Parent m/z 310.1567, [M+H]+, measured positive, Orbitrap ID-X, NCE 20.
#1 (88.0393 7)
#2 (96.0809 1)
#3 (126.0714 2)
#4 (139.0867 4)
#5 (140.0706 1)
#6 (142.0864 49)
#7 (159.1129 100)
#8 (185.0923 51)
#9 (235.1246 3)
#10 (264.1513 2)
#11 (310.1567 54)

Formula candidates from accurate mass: C15H20FN3O3 (+1.8 ppm), C12H21F2N3O4 (-1.9 ppm), C11H19N9S (+3.3 ppm), C14H25ClFNO3 (-4.1 ppm), C10H21ClFN7O (+4.6 ppm); 12 CHNOPSFCl formulas within 5 ppm. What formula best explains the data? C15H20FN3O3. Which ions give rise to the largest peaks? 185.0923 C8H13N2O3+, 159.1129 C7H15N2O2+, 142.0864 C7H12NO2+, 139.0867 C7H11N2O+, 88.0393 C3H6NO2+. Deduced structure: Cc1cc(F)cc(NC(=O)NC2CCN(CC(=O)O)CC2)c1.
